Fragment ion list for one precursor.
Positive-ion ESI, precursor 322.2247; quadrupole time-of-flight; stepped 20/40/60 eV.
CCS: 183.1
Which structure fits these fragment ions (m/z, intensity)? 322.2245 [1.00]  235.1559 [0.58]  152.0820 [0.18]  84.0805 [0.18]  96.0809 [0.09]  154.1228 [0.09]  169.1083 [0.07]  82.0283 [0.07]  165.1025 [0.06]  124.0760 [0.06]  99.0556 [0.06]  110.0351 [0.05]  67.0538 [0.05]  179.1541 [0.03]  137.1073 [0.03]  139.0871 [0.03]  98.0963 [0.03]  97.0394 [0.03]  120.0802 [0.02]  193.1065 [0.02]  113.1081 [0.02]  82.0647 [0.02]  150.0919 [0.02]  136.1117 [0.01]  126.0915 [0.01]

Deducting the [M+H]+ adduct from the precursor gives 322.2247 - 1.0073 = 321.2174 Da.
The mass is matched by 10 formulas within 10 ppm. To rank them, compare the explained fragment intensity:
C16H27N5O2 +3.0 ppm, 100%
C11H28ClN9 +5.6 ppm, 75%
C14H32N3O3P -2.2 ppm, 66%
Formula C16H27N5O2 matches the most product ion signal (+3.0 ppm, 6 rings plus double bonds).
Proposed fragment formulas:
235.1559 C12H19N4O+, loss of C4H9NO
169.1083 C7H13N4O+, loss of C9H15NO
154.1228 C9H16NO+, loss of C7H12N4O
152.0820 C7H10N3O+, loss of C9H18N2O
96.0809 C6H10N+, loss of C10H18N4O2
84.0805 C5H10N+, loss of C11H18N4O2
82.0283 C4H4NO+, loss of C12H24N4O
Cleavage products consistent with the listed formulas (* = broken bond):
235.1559 *C1CCCC1NC(=O)c1nnn(C(C)C)c1C
169.1083 *NC(=O)c1nnn(C(C)C)c1C
154.1228 *C1CCCC1N1CCC(O)C1
152.0820 *C(=O)c1nnn(C(C)C)c1C
Conclusion: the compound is Cc1c(C(=O)NC2CCCC2N2CCC(O)C2)nnn1C(C)C, formula C16H27N5O2.
